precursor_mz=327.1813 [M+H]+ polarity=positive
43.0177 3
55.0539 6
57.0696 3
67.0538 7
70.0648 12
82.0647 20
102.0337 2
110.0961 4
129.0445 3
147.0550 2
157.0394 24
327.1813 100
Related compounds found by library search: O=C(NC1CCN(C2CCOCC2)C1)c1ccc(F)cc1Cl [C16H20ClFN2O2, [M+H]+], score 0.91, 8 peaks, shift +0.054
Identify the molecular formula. C18H22N4O2
Key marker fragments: 70.0648 = pyrrolinium (proline/pyrrolidine immonium); 57.0696 = butyl cation
Tentative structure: O=C(NC1CCN(C2CCOCC2)C1)c1ccc2nccnc2c1
Instrument: Orbitrap ID-X, MSn scans merged into one pseudo-MS2
Energy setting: stepped or merged NCE 15/20/40/45/60
